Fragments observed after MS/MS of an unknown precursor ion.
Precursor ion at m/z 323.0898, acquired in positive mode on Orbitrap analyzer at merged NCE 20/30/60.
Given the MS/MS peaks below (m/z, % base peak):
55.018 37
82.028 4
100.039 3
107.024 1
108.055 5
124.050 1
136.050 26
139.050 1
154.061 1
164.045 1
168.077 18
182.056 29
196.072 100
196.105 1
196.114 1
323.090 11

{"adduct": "[M+H]+", "formula": "C14H15ClN4O3", "smiles": "COCc1cc(=O)n(CC(=O)Nc2ccc(Cl)cc2)c(N)n1", "name": "2-[2-AMINO-4-(METHOXYMETHYL)-6-OXO-1,6-DIHYDROPYRIMIDIN-1-YL]-N-(4-CHLOROPHENYL)ACETAMIDE"}
